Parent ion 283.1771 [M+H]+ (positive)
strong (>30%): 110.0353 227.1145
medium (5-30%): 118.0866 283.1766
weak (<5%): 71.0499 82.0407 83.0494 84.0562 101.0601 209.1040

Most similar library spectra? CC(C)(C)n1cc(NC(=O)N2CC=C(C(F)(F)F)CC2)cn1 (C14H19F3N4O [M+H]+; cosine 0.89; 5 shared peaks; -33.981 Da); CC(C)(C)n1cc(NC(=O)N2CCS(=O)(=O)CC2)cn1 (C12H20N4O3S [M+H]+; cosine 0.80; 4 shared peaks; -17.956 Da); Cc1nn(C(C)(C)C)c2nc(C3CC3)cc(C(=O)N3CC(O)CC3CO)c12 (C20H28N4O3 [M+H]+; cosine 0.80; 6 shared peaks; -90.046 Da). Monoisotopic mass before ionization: 282.1692. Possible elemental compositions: C13H22N4O3 (+2.2 ppm), C11H27N2O4P (-3.6 ppm), C13H22F4N2 (-7.4 ppm); 11 CHNOPSFCl formulas within 10 ppm. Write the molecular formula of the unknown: C13H22N4O3. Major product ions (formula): 227.1145 C9H15N4O3+; 118.0866 C5H12NO2+; 110.0353 C4H4N3O+. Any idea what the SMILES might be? C1OCCC1(CO)NC(=O)Nc1cnn(C(C)(C)C)c1. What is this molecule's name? 3-(1-tert-butyl-1H-pyrazol-4-yl)-1-[3-(hydroxymethyl)oxolan-3-yl]urea. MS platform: Bruker timsTOF Pro 2. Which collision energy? 20/40/60 eV combined. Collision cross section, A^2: 173.4.
